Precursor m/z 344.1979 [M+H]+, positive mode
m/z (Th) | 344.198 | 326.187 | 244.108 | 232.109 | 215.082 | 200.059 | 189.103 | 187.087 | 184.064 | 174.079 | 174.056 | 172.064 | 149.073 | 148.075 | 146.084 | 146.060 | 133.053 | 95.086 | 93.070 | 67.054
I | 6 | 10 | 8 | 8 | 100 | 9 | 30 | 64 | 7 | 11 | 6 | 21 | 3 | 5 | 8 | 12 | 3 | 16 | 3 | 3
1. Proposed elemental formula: C19H25N3O3
2. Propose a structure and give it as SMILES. COc1ccc(-n2nc(C(=O)NCC3(O)CCCC3C)cc2C)cc1
3. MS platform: Bruker timsTOF Pro 2
4. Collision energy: 40 eV
5. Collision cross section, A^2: 188.3
